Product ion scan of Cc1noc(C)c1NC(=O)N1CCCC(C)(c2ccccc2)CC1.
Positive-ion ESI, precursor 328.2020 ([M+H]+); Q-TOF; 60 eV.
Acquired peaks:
(131.086,21) <C10H11+>
(117.070,29) <C9H9+>
(115.055,21) <C9H7+>
(105.070,91) <C8H9+>
(103.055,20) <C8H7+>
(91.055,100) <C7H7+>
(79.054,18) <C6H7+>
(77.039,20) <C6H5+>
Collision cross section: 176.7
